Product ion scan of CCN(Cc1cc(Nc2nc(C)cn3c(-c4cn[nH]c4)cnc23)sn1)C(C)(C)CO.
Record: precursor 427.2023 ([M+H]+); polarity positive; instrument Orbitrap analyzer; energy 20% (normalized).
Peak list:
intense [>30%]: 355.145 [C16H19N8S+], 427.203 [C20H27N8OS+]
moderate [5-30%]: 310.087 [C14H12N7S+]
faint [<5%]: 270.069
